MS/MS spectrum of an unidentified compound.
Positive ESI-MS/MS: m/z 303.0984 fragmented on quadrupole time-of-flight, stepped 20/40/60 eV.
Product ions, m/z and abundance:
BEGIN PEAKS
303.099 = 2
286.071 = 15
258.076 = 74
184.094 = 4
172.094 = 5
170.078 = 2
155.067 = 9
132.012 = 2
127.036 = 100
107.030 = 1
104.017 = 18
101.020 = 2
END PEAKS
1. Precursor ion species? [M+H]+
2. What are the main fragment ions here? 258.076 C12H14F2NOS+; 127.036 C7H5F2+; 104.017 C3H6NOS+
3. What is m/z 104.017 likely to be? C3H6NOS+
4. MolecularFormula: C13H16F2N2O2S
5. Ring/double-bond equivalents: 6
6. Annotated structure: C(c1c(F)cccc1F)C(C)NC(=O)CSCC(N)=O
